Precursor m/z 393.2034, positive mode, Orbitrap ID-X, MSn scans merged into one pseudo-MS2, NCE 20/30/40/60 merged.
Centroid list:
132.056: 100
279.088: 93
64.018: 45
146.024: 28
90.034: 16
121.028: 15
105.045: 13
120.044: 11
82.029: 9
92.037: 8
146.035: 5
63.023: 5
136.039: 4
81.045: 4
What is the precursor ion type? [M+H]+. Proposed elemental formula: C21H24N6O2. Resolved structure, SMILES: c1c[nH]c2nc(C)nc(C(=O)Nc3ccc(C(=O)N4CCN(CC)CC4)cc3)c12.
